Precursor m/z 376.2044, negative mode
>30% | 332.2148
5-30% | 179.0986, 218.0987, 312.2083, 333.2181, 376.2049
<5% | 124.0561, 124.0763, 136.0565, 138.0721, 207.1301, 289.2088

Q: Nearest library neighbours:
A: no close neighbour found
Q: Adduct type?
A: [M-H]-
Q: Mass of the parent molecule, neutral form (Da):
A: 377.2115
Q: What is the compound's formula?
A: C20H28FN3O3
Q: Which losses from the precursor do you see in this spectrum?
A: CO2 (carbon dioxide) to 332.2148
Q: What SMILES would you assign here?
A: CCN1CCN(c2ccc(F)cc2C(C)NC(=O)C2(C(=O)O)CCC2)CC1
Q: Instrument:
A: Bruker timsTOF Pro 2
Q: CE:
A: 20/40/60 eV combined
Q: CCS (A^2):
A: 195.3
